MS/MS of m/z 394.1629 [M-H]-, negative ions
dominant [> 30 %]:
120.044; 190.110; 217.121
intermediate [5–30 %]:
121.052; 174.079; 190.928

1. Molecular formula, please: C19H21N7O3
2. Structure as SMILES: Cc1nnc2cc(N3CCN(C(=O)Nc4ccc5c(c4)OCCO5)CC3)cnn12
3. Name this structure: N-(2,3-DIHYDRO-1,4-BENZODIOXIN-6-YL)-4-{3-METHYL-[1,2,4]TRIAZOLO[4,3-B]PYRIDAZIN-7-YL}PIPERAZINE-1-CARBOXAMIDE
4. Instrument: Orbitrap ID-X
5. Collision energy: NCE 30
